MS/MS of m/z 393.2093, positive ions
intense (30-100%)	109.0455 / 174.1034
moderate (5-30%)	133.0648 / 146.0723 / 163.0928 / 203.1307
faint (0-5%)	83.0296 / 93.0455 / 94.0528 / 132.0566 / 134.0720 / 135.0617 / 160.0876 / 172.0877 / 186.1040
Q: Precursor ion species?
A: [M+H]+
Q: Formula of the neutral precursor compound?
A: C23H25FN4O
Q: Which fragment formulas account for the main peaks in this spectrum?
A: 163.0928 C11H12F+, 133.0648 C9H9O+, 109.0455 C7H6F+
Q: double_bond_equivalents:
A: 13
Q: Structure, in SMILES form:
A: O=C(N1CCCC(c2nnc3ccccn23)C1)C1(c2ccc(F)cc2)CCCC1
Q: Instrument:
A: Bruker timsTOF Pro 2
Q: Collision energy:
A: 60 eV
Q: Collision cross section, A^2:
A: 191.7
